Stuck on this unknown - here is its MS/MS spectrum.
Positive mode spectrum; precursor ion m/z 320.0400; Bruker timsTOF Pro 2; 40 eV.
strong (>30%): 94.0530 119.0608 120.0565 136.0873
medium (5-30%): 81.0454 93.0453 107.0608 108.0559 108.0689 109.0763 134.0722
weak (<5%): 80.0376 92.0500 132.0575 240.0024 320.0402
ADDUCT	[M+H]+
FORMULA	C14H14BrN3O
SMILES	Brc1ccc2c(c1)CN(Cc1ncccn1)CCO2
